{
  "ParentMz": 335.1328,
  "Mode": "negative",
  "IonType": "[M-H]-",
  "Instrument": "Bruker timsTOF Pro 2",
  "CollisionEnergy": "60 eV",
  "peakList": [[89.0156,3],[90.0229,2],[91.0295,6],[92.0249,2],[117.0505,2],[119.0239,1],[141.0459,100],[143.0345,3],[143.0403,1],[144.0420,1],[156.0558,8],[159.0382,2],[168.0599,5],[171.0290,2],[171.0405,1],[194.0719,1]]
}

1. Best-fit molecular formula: C16H18F2N4O2
2. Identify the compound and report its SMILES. CCOC1CN(C(=O)Nc2cnn(-c3ccccc3)c2C(F)F)C1
